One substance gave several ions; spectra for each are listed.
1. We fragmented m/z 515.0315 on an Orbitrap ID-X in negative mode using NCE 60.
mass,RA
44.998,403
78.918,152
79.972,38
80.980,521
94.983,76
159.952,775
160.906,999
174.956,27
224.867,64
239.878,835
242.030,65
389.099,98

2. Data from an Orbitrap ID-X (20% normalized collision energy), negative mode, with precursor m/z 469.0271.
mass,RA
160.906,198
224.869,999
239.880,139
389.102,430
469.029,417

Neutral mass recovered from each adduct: 470.0333 from 515.0315 as [M+HCOO]-, 470.0344 from 469.0271 as [M-H]-.
formula	C19H23BrN2O3S2
fragments	from the [M+HCOO]- precursor, 389.099 C19H21N2O3S2-; 242.030 C10H12NO2S2-; 239.878 C4H3BrNO2S2-; 80.980 C4HS-; 78.918 Br-
smiles	Cc1ccccc1CNC(=O)C1(C)CCN(S(=O)(=O)c2ccc(Br)s2)CC1
name	1-[(5-BROMOTHIOPHEN-2-YL)SULFONYL]-4-METHYL-N-[(2-METHYLPHENYL)METHYL]PIPERIDINE-4-CARBOXAMIDE
